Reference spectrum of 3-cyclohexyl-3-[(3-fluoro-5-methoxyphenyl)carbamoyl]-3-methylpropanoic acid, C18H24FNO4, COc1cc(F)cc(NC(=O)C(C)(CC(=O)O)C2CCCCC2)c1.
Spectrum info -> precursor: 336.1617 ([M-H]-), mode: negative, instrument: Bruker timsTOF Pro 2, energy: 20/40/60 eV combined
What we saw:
INTENSE (30-100%)	125.029 / 140.052 / 195.103 / 336.161
MODERATE (5-30%)	151.113 / 152.015 / 292.171 / 318.150
FAINT (0-5%)	98.017 / 112.016 / 235.065
CCS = 181.7
